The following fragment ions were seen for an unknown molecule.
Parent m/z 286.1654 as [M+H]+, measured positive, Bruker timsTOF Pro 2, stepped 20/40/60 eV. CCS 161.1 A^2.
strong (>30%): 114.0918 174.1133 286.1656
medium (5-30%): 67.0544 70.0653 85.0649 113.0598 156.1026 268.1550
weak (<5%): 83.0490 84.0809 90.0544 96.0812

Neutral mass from [M+H]+: 286.1654 - 1.0073 = 285.1581 Da.
The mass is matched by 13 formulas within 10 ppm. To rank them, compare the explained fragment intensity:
C14H23NO5 +1.8 ppm, 100%
C8H24N5O4P +5.4 ppm, 88%
C12H20FN5O2 -6.9 ppm, 48%
C13H24N3O2P -8.7 ppm, 48%
The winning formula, C14H23NO5, shows a +1.8 ppm deviation and RDBE 4.
Main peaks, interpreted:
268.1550 C14H22NO4+, loss of water (H2O)
174.1133 C8H16NO3+, loss of C6H8O2
156.1026 C8H14NO2+, loss of C6H10O3
114.0918 C6H12NO+, loss of C8H12O4
113.0598 C6H9O2+, loss of C8H15NO3
96.0812 C6H10N+, loss of C8H14O5
85.0649 C5H9O+, loss of C9H15NO4
70.0653 C4H8N+, loss of C10H16O5
67.0544 C5H7+, loss of C9H17NO5
Structure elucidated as O=C(O)CCN(CC1CCCO1)C(=O)C1CCCOC1; its formula is C14H23NO5.
